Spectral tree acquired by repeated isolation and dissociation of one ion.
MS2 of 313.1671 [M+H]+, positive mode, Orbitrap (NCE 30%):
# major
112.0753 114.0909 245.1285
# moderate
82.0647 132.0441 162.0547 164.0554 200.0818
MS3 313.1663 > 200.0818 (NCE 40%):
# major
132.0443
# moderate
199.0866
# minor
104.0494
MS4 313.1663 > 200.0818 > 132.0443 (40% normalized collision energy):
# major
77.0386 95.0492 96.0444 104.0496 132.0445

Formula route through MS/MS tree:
C17H21N4O2+ -(C6H11NO)-> C11H10N3O+ -(C3H4N2)-> C8H6NO+
Formula: C17H20N4O2
Smiles: O=C(Nc1cccc(Cn2cccn2)c1)N1C2CCC1COC2
